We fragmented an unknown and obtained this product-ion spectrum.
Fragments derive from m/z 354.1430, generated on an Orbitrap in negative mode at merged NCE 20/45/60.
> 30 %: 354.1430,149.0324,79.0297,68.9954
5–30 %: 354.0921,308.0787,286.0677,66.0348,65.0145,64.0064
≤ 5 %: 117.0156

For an [M-H]- ion, the uncharged species has mass 354.1430 + 1.0073 = 355.1503 Da.
Taking C17H20F3N3O2 from the 31 candidates at 5 ppm (-1.4 ppm error, RDBE 8).
What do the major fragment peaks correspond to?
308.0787 C15H11F3N2O2-, loss of C2H8N
149.0324 C5H4F3N2-, loss of C12H15NO2
79.0297 C4H3N2-, loss of C13H16F3NO2
68.9954 CF3-, loss of C16H19N3O2
66.0348 C4H4N-, loss of C13H15F3N2O2
Assign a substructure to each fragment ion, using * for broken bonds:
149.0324 *c1cc(C(F)(F)F)nn1C
79.0297 *c1cc(*)n(C)n1
68.9954 *C(F)(F)F
Hence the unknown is COc1ccc(C(C)(C)C)cc1NC(=O)c1cc(C(F)(F)F)nn1C, corresponding to C17H20F3N3O2.
